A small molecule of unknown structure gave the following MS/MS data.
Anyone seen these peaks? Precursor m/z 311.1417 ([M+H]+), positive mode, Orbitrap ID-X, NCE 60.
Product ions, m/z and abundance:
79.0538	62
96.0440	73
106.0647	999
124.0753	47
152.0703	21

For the [M+H]+ case the neutral comes to 311.1417 - 1.0073 = 310.1344 Da.
We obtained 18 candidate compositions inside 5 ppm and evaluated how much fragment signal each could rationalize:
C9H23N6O2PS +1.1 ppm, 100%
C15H22N2O3S -2.2 ppm, 100%
C8H19FN8O2S +2.7 ppm, 100%
C15H19FN2O4 +5.0 ppm, 100%
The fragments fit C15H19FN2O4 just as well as C15H22N2O3S, but the true formula is C15H22N2O3S (-2.2 ppm, RDBE 6).
Sub-formulas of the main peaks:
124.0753 C7H10NO+, loss of C8H13NO2S
106.0647 C7H8N+, loss of C8H15NO3S
96.0440 C5H6NO+, loss of C10H17NO2S
79.0538 C6H7+, loss of C9H16N2O3S
Solution: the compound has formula C15H22N2O3S and SMILES N1(C(=O)c2ncccc2CC)CCCC(S(C)(=O)=O)CC1.
